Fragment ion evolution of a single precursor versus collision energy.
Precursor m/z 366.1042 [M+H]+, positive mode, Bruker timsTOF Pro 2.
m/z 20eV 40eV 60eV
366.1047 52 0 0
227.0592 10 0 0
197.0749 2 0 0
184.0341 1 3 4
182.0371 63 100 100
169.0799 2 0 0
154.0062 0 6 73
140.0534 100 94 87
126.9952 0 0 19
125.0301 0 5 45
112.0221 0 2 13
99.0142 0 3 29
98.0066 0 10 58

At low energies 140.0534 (C7H10NS+) dominates the spectrum; 182.0371 (C9H9ClNO+) does so at high energies.
{"fragments": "182.0371 C9H9ClNO+, 140.0534 C7H10NS+, 126.9952 C6H4ClO+, 125.0301 C6H7NS+, 112.0221 C5H6NS+", "formula": "C17H20ClN3O2S", "smiles": "CCC(C)(NC(=O)CN1CCOc2ccc(Cl)cc21)c1nccs1"}
